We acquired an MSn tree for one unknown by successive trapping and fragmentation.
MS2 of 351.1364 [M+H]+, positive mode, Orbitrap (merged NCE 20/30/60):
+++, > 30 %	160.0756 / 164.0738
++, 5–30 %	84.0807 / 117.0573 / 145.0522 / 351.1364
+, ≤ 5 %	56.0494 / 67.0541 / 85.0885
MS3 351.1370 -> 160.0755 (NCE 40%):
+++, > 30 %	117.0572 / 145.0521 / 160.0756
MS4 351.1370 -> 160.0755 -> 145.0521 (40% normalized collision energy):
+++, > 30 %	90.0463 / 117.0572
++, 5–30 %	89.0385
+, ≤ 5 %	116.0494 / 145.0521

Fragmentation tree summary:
C17H23N2O4S+ -(C7H13NO3S)-> C10H10NO+ -(CH3)-> C9H7NO+
Formula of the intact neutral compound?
C17H22N2O4S
Give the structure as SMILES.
COc1ccc2[nH]cc(CC(=O)N3CCC(CS(C)(=O)=O)C3)c2c1
